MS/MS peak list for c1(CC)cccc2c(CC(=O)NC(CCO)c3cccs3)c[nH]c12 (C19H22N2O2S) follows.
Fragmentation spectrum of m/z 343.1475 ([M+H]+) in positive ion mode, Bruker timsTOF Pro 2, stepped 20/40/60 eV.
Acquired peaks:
77.0381 101
97.0109 492
111.0266 999
123.0265 119
141.0374 633
158.0970 527
203.1183 233
